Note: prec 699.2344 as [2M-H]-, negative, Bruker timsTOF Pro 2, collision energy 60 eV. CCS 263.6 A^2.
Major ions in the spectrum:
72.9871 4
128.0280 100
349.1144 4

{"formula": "C16H19FN4O2S", "smiles": "CCc1nnc(NC(=O)NC2(c3ccc(F)cc3)CCOCC2)s1"}
